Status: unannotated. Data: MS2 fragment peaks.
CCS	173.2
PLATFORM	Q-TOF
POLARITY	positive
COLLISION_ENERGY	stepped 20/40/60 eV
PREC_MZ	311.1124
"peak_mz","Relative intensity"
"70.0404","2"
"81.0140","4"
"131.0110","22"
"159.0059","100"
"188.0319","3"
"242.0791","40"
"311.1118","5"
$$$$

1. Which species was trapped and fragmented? [M+H]+
2. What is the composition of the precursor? C14H14F3N4O+
3. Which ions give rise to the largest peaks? 242.0791 C12H11F3NO+, 159.0059 C7H2F3O+, 131.0110 C6H2F3+
4. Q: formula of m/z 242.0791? C12H11F3NO+
5. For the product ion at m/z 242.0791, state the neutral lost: C2H3N3
6. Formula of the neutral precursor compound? C14H13F3N4O
7. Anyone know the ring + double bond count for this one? 9
8. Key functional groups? amide, benzene ring, piperidine, aryl fluoride
9. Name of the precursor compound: 4-(1H-1,2,3-triazol-1-yl)-1-(2,3,4-trifluorobenzoyl)piperidine
10. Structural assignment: O=C(c1ccc(F)c(F)c1F)N1CCC(n2ccnn2)CC1
